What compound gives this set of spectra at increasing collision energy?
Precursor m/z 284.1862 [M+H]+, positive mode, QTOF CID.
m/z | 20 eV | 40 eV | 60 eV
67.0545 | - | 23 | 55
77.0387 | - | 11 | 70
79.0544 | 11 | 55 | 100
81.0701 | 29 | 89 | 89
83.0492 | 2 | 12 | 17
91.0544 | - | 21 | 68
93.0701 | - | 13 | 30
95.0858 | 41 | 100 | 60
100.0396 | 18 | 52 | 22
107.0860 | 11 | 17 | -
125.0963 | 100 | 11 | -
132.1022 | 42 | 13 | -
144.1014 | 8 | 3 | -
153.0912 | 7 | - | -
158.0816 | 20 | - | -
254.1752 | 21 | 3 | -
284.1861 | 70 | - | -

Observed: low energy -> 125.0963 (C8H13O+) base peak; high energy -> 79.0544 (C6H7+) base peak.
Fragmentation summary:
254.1752 C14H24NO3+; 158.0816 C7H12NO3+; 132.1022 C6H14NO2+; 125.0963 C8H13O+; 107.0860 C8H11+; 100.0396 C4H6NO2+; 95.0858 C7H11+; 93.0701 C7H9+
Give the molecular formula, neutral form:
C15H25NO4
Can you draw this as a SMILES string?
COC1CN(C(=O)C2(C3CC3)CCOCC2)CC1OC
